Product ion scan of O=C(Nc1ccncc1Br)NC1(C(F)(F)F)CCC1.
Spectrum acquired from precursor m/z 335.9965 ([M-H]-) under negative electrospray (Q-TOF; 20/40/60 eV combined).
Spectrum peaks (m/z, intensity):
170.9560 [100] [C5H4BrN2-]
91.0297 [23] [C5H3N2-]
78.9182 [9] [Br-]
335.9946 [3] [C11H10BrF3N3O-]
